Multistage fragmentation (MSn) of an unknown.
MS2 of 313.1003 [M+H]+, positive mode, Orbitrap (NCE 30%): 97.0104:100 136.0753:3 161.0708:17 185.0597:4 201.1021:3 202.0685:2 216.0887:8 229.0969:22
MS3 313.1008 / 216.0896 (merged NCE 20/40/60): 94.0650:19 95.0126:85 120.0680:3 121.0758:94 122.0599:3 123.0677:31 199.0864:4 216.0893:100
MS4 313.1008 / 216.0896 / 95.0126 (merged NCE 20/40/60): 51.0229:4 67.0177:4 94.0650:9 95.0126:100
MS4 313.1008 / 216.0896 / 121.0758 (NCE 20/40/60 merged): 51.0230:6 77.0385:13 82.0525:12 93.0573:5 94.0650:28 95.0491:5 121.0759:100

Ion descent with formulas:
C17H17N2O2S+, minus C5H5S gives C12H12N2O2+, minus C7H9N2 gives C5H3O2+
C17H17N2O2S+, minus C5H5S gives C12H12N2O2+, minus C5H3O2 gives C7H9N2+
1. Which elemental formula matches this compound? C17H16N2O2S
2. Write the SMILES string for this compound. Cc1cc(NCc2cccs2)ccc1NC(=O)c1ccco1
